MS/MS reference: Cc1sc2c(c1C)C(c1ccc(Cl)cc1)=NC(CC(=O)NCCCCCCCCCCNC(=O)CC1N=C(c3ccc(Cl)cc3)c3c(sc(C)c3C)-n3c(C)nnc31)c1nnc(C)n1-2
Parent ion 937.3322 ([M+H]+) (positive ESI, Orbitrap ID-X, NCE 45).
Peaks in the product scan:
218.074: 37%; 246.069: 27%; 289.056: 20%; 314.051: 19% "C16H13ClN3S+"; 327.073: 9%; 341.062: 100% "C17H14ClN4S+"; 355.076: 14%; 383.073: 61% "C19H16ClN4OS+"
